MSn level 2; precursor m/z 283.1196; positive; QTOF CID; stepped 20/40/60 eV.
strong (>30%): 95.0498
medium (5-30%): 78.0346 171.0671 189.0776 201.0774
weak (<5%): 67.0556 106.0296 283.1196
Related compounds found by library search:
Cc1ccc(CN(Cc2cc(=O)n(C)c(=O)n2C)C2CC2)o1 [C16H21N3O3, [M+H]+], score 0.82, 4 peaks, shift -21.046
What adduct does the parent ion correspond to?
[M+H]+
Neutral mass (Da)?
282.1117
State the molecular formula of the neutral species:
C15H14N4O2
Formula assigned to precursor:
C15H15N4O2+
Structure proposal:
Cc1ccc(Cn2nccc2NC(=O)c2ccccn2)o1
Name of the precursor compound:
N-{1-[(5-methylfuran-2-yl)methyl]-1H-pyrazol-5-yl}pyridine-2-carboxamide
